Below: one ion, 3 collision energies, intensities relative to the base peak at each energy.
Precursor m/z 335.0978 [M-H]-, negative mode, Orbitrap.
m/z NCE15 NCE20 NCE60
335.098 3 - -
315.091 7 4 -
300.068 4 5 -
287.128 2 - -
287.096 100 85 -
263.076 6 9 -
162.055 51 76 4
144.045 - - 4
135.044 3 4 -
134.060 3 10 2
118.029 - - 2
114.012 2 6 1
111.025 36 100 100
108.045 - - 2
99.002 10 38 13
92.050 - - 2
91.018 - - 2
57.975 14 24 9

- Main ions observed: 287.096 C14H15N4OS-, 162.055 C9H8NO2-, 99.002 C3H3N2S-
- What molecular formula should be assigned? C15H17FN4O2S
- Structure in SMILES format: Cc1nnc(N2CC(NC(=O)C(C)Oc3ccccc3F)C2)s1
